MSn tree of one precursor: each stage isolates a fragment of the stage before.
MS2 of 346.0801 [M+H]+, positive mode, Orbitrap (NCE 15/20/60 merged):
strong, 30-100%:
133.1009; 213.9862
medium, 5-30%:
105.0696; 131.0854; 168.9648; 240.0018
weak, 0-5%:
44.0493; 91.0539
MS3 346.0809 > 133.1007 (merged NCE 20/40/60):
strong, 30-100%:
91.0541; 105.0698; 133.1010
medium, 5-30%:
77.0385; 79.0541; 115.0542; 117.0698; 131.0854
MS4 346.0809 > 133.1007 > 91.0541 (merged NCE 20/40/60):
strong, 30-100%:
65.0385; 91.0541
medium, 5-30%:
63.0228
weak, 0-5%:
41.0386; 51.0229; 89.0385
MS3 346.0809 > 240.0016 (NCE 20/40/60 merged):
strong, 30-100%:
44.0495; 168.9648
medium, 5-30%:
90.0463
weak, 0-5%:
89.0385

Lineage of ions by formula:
C18H21BrNO+ -(C8H8BrNO)-> C10H13+ -(C3H6)-> C7H7+
C18H21BrNO+ -(C8H10)-> C10H11BrNO+
Formula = C18H20BrNO
Smiles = Cc1ccc(C)c(C(C)NC(=O)Cc2ccc(Br)cc2)c1
